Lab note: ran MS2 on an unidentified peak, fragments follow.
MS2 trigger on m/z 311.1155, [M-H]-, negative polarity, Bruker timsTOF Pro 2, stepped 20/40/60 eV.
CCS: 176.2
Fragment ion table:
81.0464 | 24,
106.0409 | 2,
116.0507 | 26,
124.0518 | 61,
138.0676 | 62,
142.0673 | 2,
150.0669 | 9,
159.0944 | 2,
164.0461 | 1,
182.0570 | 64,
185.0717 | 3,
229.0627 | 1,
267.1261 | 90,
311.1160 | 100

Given [M-H]-, one obtains M = 311.1155 + 1.0073 = 312.1228 Da.
41 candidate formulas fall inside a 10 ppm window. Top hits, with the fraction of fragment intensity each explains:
C16H16N4O3 +1.7 ppm, 100%
C13H17FN4O4 -1.9 ppm, 100%
C10H17N8O2P +5.0 ppm, 100%
C9H13FN10O2 +6.7 ppm, 100%
Parsimony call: C16H16N4O3 (+1.7 ppm, RDBE 11) beats C13H17FN4O4, which covers the fragments equally but needs more heteroatom kinds.
Assigned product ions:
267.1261 C15H15N4O-, loss of carbon dioxide (CO2)
185.0717 C11H9N2O-, loss of C5H6N2O2
182.0570 C7H8N3O3-, loss of C9H7N
150.0669 C7H8N3O-, loss of C9H7NO2
138.0676 C6H8N3O-, loss of C10H7NO2
124.0518 C5H6N3O-, loss of C11H9NO2
116.0507 C8H6N-, loss of C8H9N3O3
81.0464 C4H5N2-, loss of C12H10N2O3
Substructure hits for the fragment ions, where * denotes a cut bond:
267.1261 *C(Cc1c[nH]c2ccccc12)NC(=O)c1cc(C)[nH]n1
182.0570 *C(NC(=O)c1cc(C)[nH]n1)C(=O)O
150.0669 *CC(*)NC(=O)c1cc(C)[nH]n1
138.0676 *C(*)NC(=O)c1cc(C)[nH]n1
Record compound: 3-(1H-indol-3-yl)-2-[(5-methyl-1H-pyrazol-3-yl)formamido]propanoic acid [C16H16N4O3] Cc1cc(C(=O)NC(Cc2c[nH]c3ccccc23)C(=O)O)n[nH]1
